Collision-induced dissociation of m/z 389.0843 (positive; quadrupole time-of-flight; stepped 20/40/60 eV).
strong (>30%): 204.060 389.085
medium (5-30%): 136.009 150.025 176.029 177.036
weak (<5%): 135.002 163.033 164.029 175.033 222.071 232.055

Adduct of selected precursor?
[M+H]+
Molecular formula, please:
C18H17ClN4O2S
Structure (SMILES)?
COc1ccc(NC(=O)C2CCCN2c2ncnc3sccc23)c(Cl)c1
Known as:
N-(2-chloro-4-methoxyphenyl)-1-{thieno[2,3-d]pyrimidin-4-yl}pyrrolidine-2-carboxamide
